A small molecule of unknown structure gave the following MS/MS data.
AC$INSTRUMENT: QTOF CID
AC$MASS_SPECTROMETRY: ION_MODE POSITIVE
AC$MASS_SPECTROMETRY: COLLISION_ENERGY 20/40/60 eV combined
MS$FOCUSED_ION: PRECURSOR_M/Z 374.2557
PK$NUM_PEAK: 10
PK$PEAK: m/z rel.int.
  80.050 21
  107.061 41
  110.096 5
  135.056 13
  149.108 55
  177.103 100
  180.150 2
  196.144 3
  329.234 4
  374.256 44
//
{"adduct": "[M+H]+", "formula": "C20H31N5O2", "smiles": "C1CN(C(=O)c2cnn(CCC)c2C2CC2)CCC1N1CCCC1C(N)=O"}
